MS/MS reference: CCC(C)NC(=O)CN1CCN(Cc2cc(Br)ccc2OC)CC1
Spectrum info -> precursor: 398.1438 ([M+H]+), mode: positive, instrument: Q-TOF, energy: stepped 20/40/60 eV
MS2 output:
(89.039 : 11)
(90.047 : 29)
(92.062 : 18)
(97.077 : 20)
(120.057 : 10)
(168.965 : 73)
(198.162 : 9)
(198.976 : 86)
(297.061 : 15)
(398.145 : 100)
